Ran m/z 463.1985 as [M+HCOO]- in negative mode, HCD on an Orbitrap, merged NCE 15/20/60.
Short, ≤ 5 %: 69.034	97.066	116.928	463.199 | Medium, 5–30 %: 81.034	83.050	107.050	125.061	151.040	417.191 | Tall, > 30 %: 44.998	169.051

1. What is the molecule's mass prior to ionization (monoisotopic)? 418.1992
2. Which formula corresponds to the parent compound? C23H30O7
3. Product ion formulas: 417.191 C23H29O7-, 169.051 C8H9O4-, 151.040 C8H7O3-, 125.061 C7H9O2-, 107.050 C7H7O-, 83.050 C5H7O-, 81.034 C5H5O-, 44.998 CHO2-
4. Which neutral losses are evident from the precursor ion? CH2O2 (formic acid from the adduct) to 417.191
5. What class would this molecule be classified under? Naphthofurans
6. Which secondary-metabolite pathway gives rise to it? Terpenoids; Sesquiterpenoids; Drimane sesquiterpenoids
7. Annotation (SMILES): O=C1OCC2=CC(OC(=O)C=CC=CC(=O)C(C)O)C3C(C)(C)CCCC3(C)C12O
8. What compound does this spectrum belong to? (E,E)-6-carbonyl-7-hydroxy-2,4-octadienoic acid 6-strobilactone-B ester
9. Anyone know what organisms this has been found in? Aspergillus ustus
